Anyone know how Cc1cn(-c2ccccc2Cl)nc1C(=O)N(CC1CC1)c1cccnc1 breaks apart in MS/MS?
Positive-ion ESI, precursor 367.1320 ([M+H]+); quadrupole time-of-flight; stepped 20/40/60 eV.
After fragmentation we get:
96.0446 <13> C5H6NO+; 110.9997 <4> C6H4Cl+; 121.0399 <46> C6H5N2O+; 130.0653 <6> C9H8N+; 131.0720 <6> C9H9N+; 138.0108 <6>; 155.0608 <19> C10H7N2+; 193.0532 <28> C10H10ClN2+; 218.0481 <20> C11H9ClN3+; 219.0326 <73> C11H8ClN2O+; 272.0951 <9> C15H15ClN3+; 313.0852 <24> C16H14ClN4O+; 367.1330 <100> C20H20ClN4O+
Collision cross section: 187.5
